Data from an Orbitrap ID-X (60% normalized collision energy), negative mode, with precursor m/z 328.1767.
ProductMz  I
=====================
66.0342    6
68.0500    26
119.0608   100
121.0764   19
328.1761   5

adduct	[M-H]-
formula	C17H23N5O2
rdbe	9
smiles	Cn1nc(C2CCCOC2)cc1NC(=O)c1cnc2n1CCCC2
name	N-[1-methyl-3-(oxan-3-yl)-1H-pyrazol-5-yl]-5H,6H,7H,8H-imidazo[1,2-a]pyridine-3-carboxamide
